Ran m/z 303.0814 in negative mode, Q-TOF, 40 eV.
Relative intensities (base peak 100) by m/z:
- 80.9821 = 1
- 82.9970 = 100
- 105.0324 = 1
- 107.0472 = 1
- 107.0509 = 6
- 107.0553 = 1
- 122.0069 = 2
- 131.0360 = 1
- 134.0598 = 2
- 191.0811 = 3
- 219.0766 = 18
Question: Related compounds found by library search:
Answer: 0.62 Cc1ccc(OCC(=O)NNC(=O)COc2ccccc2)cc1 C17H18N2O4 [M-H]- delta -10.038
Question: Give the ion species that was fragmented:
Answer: [M-H]-
Question: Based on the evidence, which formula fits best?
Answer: C15H16N2O3S
Question: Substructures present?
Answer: amide, methoxy, benzene ring, thiophene
Question: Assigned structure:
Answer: C(=O)(NCC(=O)NCc1cccc(OC)c1)c1cccs1
Question: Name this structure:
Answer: N-[(3-methoxyphenyl)methyl]-2-[(thiophen-2-yl)formamido]acetamide
